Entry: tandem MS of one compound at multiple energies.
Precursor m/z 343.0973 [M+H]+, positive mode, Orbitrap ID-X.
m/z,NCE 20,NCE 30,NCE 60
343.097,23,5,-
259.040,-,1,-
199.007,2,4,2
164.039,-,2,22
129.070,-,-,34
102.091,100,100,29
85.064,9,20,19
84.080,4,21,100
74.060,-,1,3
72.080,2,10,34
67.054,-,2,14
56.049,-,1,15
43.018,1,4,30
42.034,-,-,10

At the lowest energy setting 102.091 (C5H12NO+) is the base peak; at the highest, 84.080 (C5H10N+) is.
fragments: 164.039 C10H9Cl+; 129.070 C10H9+; 102.091 C5H12NO+; 85.064 C5H9O+; 84.080 C5H10N+; 72.080 C4H10N+; 67.054 C5H7+; 56.049 C3H6N+
formula: C16H20Cl2N2O2
smiles: CC1OCCC1NC(=O)NC1CC(c2ccc(Cl)c(Cl)c2)C1
name: 1-[(2R,3R)-2-methyloxolan-3-yl]-3-[(1r,3r)-3-(3,4-dichlorophenyl)cyclobutyl]urea
